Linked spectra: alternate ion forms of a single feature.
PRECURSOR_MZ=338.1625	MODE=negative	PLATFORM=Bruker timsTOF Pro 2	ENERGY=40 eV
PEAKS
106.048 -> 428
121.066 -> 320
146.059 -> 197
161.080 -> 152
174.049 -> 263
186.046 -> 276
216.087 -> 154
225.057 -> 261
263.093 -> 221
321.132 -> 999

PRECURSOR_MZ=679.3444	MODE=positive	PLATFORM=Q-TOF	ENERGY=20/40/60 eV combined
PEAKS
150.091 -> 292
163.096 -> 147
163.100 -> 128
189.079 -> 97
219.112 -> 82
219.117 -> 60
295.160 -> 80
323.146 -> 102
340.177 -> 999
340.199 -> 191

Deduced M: 339.1698 from 338.1625 as [M-H]-, 339.1686 from 679.3444 as [2M+H]+.
{"formula": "C18H21N5O2", "fragments": "from the [2M+H]+ precursor, 340.177 C18H22N5O2+, 150.091 C9H12NO+", "smiles": "COc1cccc(CC(N)C(=O)Nc2cnc3c(c2)c(C)nn3C)c1"}
